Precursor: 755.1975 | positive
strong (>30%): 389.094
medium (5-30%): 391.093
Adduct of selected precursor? [2M+Na]+
State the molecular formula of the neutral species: C20H18N2O3S
MS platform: Bruker timsTOF Pro 2
Energy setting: 20 eV
CCS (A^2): 278.4
